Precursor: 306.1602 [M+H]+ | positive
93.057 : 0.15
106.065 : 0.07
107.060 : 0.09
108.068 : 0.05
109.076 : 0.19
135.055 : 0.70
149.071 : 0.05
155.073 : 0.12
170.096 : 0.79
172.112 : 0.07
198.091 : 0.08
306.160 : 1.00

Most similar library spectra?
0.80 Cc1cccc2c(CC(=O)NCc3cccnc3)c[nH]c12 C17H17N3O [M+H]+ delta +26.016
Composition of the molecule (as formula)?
C19H19N3O
Which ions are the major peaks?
198.091 C13H12NO+, 172.112 C12H14N+, 170.096 C12H12N+, 155.073 C11H9N+, 135.055 C7H7N2O+, 109.076 C6H9N2+, 107.060 C6H7N2+, 93.057 C6H7N+
Structure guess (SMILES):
c1(-n2cccc2CC(=O)NCc2ccncc2)ccc(C)cc1
Structure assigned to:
2-[1-(4-METHYLPHENYL)-1H-PYRROL-2-YL]-N-[(PYRIDIN-4-YL)METHYL]ACETAMIDE
Which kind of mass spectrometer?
Orbitrap ID-X
Collision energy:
stepped or merged NCE 20/30/60
